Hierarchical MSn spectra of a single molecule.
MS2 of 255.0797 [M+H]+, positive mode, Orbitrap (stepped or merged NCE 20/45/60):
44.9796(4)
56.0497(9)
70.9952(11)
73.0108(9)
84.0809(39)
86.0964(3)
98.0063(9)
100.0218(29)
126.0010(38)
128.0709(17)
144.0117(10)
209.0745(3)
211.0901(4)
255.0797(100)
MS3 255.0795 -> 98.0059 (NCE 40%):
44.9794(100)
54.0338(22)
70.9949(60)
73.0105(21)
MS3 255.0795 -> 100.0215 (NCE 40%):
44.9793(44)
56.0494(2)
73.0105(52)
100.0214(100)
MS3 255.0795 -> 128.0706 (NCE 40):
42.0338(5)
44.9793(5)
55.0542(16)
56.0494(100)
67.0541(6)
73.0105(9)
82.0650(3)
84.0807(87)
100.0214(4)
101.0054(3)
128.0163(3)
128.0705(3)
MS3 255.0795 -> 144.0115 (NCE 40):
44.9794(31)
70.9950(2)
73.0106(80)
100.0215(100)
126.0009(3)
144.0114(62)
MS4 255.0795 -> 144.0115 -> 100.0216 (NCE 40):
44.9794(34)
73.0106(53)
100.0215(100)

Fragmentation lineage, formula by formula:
C11H15N2O3S+ -(C7H11NO3)-> C4H4NS+
C11H15N2O3S+ -(C7H9NO3)-> C4H6NS+
C11H15N2O3S+ -(C5H5NOS)-> C6H10NO2+
FORMULA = C11H14N2O3S
SMILES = Cc1ncsc1C(=O)N1CCCCC1C(=O)O
